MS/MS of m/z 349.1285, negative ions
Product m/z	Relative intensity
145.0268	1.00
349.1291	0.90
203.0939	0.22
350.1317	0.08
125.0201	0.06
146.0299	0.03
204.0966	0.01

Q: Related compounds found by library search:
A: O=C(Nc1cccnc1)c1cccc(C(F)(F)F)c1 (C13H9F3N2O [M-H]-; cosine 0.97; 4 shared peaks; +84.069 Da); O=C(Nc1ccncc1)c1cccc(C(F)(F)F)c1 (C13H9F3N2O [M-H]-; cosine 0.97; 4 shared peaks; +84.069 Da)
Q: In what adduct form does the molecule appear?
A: [M-H]-
Q: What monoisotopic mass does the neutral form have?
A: 350.1354
Q: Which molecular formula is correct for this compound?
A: C17H17F3N4O
Q: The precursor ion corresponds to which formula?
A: C17H16F3N4O-
Q: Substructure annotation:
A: amide, benzene ring, pyrrolidine, aryl fluoride
Q: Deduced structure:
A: O=C(NCC1CCCN1c1cccnn1)c1cccc(C(F)F)c1F
Q: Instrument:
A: Bruker timsTOF Pro 2
Q: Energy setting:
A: 20 eV
Q: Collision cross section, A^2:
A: 192.4
